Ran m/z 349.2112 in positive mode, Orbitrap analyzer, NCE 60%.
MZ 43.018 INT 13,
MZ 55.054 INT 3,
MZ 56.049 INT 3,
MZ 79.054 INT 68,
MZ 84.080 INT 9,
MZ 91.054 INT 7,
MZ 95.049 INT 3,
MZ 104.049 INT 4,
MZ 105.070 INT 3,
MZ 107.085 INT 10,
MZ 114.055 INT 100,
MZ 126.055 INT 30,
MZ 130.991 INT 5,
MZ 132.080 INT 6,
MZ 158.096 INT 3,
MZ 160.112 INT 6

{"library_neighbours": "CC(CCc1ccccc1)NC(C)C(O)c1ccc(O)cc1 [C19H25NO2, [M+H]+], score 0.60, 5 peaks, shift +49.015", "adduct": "[M+H]+", "candidate_formulas": "C19H31ClF2O (+2.2 ppm), C19H28N2O4 (-2.8 ppm), C15H24N8O2 (+4.9 ppm); 15 CHNOPSFCl formulas within 5 ppm", "formula": "C19H28N2O4", "fragments": "126.055 C6H8NO2+, 114.055 C5H8NO2+, 107.085 C8H11+, 79.054 C6H7+, 43.018 C2H3O+", "smiles": "Cc1cc(COCC(=O)N2CC(C)(C)OC3(CC4CCC3C4)C2)no1"}
